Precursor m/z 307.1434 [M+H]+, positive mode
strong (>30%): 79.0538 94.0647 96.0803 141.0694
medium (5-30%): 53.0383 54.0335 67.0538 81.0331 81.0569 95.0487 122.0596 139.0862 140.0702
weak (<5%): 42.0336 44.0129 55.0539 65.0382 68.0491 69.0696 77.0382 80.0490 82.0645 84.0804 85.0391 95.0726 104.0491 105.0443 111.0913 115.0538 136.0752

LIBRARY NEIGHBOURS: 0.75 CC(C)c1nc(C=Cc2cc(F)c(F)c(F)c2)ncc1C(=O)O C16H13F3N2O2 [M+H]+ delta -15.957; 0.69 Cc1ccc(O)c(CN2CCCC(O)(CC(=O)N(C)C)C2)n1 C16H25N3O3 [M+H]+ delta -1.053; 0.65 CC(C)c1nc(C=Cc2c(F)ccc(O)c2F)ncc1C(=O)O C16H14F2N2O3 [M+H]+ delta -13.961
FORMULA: C19H18N2O2
GROUPS: amide, benzene ring
SMILES: O=C(Cc1cccc2ccccc12)Nc1onc2c1CCCC2
INSTRUMENT: Orbitrap ID-X
COLLISION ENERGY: NCE 60
